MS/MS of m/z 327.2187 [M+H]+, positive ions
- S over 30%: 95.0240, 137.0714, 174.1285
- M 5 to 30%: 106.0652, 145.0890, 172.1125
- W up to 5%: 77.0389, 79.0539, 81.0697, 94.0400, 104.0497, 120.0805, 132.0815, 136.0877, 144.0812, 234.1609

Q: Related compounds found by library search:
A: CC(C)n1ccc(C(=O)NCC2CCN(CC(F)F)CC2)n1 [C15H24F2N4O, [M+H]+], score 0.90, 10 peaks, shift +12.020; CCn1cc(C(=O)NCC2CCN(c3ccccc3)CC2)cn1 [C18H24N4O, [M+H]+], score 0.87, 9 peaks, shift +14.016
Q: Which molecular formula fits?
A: C19H26N4O
Q: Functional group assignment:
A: amide, aniline nitrogen, benzene ring, piperidine, pyrazole
Q: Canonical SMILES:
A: CC(C)n1ccc(C(=O)NCC2CCN(c3ccccc3)CC2)n1
Q: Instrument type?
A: Bruker timsTOF Pro 2
Q: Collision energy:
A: 40 eV
Q: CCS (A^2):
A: 183.1
